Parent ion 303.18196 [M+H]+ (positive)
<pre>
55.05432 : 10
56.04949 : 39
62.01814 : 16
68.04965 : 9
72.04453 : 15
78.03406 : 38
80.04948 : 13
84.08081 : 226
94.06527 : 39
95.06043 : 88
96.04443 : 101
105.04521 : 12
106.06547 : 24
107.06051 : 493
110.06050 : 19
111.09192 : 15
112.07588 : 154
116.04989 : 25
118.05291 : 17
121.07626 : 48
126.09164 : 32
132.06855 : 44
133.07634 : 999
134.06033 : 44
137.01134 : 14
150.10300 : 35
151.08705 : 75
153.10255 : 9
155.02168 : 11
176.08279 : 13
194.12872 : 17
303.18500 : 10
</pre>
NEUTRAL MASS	302.1743
FORMULA	C16H22N4O2
FRAGMENTS	133.07634 C8H9N2+, 112.07588 C6H10NO+, 107.06051 C6H7N2+, 96.04443 C5H6NO+, 84.08081 C5H10N+
RDBE	8
SMILES	CC(=O)N1CCC(C(=O)NC2CN(c3ccccn3)C2)CC1
INSTRUMENT	Orbitrap ID-X
COLLISION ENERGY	60% (normalized)
